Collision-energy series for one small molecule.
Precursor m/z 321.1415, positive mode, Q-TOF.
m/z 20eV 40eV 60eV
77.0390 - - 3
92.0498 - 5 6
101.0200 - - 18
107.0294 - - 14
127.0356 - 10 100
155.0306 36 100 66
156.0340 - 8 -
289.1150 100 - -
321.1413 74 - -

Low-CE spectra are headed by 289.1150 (C16H15F2N2O+); high-CE spectra are headed by 127.0356 (C7H5F2+).
Q: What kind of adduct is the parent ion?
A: [M+H]+
Q: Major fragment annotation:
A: 289.1150 C16H15F2N2O+; 155.0306 C8H5F2O+; 127.0356 C7H5F2+; 107.0294 C7H4F+
Q: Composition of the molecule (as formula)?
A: C17H18F2N2O2
Q: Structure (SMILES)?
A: COCCN(Cc1ccccn1)C(=O)c1cc(F)c(C)cc1F
